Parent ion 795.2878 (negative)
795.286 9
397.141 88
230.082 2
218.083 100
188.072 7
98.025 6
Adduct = [2M-H]-
Neutral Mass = 398.1478
Formula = C21H22N2O6
Precursor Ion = C42H43N4O12-
Rdbe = 12
Name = 2-methoxy-5-({[1-(4-methoxyphenyl)-5-oxopyrrolidin-3-yl]formamido}methyl)benzoic acid
Smiles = COc1ccc(N2CC(C(=O)NCc3ccc(OC)c(C(=O)O)c3)CC2=O)cc1
Instrument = Bruker timsTOF Pro 2
Collision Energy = 20/40/60 eV combined
Ccs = 262.3
